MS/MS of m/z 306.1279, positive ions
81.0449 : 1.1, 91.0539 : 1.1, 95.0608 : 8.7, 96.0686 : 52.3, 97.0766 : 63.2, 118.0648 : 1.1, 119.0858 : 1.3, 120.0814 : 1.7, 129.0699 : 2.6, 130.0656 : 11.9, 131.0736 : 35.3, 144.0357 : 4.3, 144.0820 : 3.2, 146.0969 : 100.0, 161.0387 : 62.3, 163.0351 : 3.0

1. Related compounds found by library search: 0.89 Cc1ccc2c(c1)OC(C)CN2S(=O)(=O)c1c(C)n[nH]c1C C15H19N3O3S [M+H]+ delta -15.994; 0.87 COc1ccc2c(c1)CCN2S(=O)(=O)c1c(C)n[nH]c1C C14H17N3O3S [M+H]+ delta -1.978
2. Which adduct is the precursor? [M+H]+
3. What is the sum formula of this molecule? C15H19N3O2S
4. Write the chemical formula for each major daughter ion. 146.0969 C10H12N+; 131.0736 C9H9N+; 130.0656 C9H8N+; 97.0766 C5H9N2+; 96.0686 C5H8N2+
5. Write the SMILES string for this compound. Cc1ccc2c(c1)CCCN2S(=O)(=O)c1c(C)n[nH]c1C
6. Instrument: Bruker timsTOF Pro 2
7. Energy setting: 40 eV
8. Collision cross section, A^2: 170.3
